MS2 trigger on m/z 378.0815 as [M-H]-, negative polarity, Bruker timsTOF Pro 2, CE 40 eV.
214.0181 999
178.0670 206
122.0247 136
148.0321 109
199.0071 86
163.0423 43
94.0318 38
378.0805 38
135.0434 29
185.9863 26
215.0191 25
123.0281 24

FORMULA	C18H18FNO5S
GROUPS	methoxy; sulfonamide; benzene ring; aryl fluoride
SMILES	COc1cc2c(cc1F)CCC2NS(=O)(=O)c1ccc2c(c1)OCCO2
